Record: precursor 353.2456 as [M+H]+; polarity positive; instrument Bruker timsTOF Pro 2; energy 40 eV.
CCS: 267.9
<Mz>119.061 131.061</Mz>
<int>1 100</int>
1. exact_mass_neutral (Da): 352.2375
2. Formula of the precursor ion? C20H29N6+
3. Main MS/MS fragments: 131.061 C8H7N2+
4. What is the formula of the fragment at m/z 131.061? C8H7N2+
5. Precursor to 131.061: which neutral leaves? C12H22N4
6. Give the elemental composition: C20H28N6
7. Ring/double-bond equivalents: 10
8. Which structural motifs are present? tertiary amine; pyridine; piperidine; imidazole; pyrazole
9. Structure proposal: CN(Cc1cnc2ccccn12)CC1CCCN(C)C1c1cnn(C)c1
